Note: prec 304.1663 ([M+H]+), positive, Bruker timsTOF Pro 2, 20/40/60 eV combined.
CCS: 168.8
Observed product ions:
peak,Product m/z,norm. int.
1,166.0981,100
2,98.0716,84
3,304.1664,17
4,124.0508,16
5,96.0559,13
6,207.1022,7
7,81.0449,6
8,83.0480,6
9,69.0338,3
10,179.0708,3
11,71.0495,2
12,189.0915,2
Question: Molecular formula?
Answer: C16H21N3O3
Question: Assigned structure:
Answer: CCOc1ccccc1OCCCC(=O)Nc1ccnn1C
